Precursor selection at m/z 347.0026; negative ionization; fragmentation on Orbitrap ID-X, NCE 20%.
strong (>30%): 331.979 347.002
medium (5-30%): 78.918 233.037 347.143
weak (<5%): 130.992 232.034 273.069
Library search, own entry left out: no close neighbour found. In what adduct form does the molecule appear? [M-H]-. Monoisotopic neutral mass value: 348.0110. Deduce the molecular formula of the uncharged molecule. C15H13BrN2O3. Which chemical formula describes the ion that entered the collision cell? C15H12BrN2O3-. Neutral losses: CH3 (a methyl radical) to 331.979. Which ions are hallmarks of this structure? 78.918 = bromide. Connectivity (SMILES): COc1cc(C=Nc2oc(C)c(C)c2C#N)cc(Br)c1O.
